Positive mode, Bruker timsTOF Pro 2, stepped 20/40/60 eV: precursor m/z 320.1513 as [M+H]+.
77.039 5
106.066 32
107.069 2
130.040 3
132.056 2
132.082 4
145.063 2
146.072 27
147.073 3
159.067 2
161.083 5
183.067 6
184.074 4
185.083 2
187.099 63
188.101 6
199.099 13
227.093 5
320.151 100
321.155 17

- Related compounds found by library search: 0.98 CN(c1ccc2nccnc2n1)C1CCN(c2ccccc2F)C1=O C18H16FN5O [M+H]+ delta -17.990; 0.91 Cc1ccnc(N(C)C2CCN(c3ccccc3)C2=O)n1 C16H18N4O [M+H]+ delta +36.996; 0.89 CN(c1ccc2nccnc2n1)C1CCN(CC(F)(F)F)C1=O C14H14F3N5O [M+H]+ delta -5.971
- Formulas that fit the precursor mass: C11H23F2NO7 (-0.7 ppm), C18H17N5O (+2.2 ppm), C8H23FN5O5P (+6.1 ppm); 34 CHNOPSFCl formulas within 10 ppm
- Elemental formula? C18H17N5O
- SMILES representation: CN(c1ccc2nccnc2n1)C1CCN(c2ccccc2)C1=O
